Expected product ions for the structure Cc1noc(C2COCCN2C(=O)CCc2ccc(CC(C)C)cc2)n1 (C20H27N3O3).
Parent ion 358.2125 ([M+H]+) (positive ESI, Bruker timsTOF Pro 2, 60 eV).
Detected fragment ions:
MZ	RelativeIntensity
105.0701	100
86.0603	74
91.0547	33
147.1176	25
133.0653	20
119.0861	19
103.0547	7
79.0544	6
CCS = 186.2
